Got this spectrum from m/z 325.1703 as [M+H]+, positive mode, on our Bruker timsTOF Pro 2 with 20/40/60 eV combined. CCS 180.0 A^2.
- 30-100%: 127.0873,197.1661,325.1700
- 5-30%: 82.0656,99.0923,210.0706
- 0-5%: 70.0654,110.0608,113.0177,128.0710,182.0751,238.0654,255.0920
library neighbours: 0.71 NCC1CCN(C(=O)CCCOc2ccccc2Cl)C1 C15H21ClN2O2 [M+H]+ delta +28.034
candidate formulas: C15H24N4O2S (+3.2 ppm), C16H25N2O3P (+8.5 ppm), C12H20N8O3 (-8.7 ppm); 31 CHNOPSFCl formulas within 10 ppm
formula: C15H24N4O2S
fragments: 197.1661 C11H21N2O+; 127.0873 C6H11N2O+; 82.0656 C5H8N+
groups: amide; tertiary amine; pyrrolidine; thiazole
smiles: CCC(C)(C)NC(=O)CN1CCCC1C(=O)Nc1nccs1
